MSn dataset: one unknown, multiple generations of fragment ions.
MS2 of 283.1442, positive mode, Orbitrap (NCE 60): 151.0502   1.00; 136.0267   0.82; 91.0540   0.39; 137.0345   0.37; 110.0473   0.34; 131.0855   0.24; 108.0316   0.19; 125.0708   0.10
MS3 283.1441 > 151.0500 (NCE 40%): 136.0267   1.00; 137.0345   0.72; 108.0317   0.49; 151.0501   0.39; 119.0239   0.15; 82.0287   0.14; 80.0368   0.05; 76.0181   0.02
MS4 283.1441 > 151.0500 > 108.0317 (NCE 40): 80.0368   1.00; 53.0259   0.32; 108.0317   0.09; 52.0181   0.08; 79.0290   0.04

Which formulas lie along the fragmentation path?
C17H19N2O2+ -(C10H12)-> C7H7N2O2+ -(C2H3O)-> C5H4N2O+
ADDUCT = [M+H]+
FORMULA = C17H18N2O2
SMILES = COc1ccc(NC(=O)C(c2ccccc2)C2CC2)cn1
